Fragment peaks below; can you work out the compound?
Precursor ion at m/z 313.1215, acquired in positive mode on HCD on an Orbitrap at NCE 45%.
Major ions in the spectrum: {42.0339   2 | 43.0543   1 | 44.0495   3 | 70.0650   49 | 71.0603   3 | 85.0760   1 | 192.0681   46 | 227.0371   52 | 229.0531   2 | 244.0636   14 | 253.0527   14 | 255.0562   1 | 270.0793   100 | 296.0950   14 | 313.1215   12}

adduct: [M+H]+
formula: C17H17ClN4
name: N-Desmethylclozapine
smiles: Clc1ccc2c(c1)N=C(N1CCNCC1)c1ccccc1N2
